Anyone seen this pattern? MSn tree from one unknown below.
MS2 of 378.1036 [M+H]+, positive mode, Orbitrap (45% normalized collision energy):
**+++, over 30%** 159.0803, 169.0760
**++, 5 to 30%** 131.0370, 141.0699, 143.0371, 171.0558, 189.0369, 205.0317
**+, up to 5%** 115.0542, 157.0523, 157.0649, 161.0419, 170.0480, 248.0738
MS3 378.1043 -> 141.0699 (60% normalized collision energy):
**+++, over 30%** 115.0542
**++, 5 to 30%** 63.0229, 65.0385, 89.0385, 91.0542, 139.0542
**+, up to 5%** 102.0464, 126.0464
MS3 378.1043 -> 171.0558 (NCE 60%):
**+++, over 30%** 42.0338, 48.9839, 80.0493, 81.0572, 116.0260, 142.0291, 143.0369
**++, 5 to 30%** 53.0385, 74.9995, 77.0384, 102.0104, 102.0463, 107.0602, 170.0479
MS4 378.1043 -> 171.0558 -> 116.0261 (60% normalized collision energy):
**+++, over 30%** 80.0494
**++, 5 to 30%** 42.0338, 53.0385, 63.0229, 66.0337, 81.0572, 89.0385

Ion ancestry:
C18H21ClN3O2S+ -(C7H12ClN3O2S)-> C11H9+
1. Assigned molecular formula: C18H20ClN3O2S
2. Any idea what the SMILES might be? Cc1c(Cl)c(C)nn1CCNS(=O)(=O)c1ccc2cc(C)ccc2c1
